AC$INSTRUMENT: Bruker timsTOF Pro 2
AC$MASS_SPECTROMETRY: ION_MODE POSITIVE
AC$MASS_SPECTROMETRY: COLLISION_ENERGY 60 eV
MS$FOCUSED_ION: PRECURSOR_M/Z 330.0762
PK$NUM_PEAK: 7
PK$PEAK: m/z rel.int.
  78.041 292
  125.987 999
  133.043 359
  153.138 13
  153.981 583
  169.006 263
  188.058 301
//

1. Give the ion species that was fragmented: [M+H]+
2. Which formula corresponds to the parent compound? C15H12ClN5O2
3. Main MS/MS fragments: 169.006 C8H6ClO2+
4. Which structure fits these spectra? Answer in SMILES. COc1ccc(Cl)cc1C(=O)Nc1ccc(-n2cnnn2)cc1
